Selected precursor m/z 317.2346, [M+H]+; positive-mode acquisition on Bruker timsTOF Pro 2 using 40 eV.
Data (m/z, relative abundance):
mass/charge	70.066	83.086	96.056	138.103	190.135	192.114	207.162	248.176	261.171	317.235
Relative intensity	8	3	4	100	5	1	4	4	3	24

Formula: C18H28N4O
Name: 1-(3,3-dimethylcyclobutanecarbonyl)-2-{5H,6H,7H,8H,9H-[1,2,4]triazolo[4,3-a]azepin-3-yl}pyrrolidine
Smiles: CC1(C)CC(C(=O)N2CCCC2c2nnc3n2CCCCC3)C1
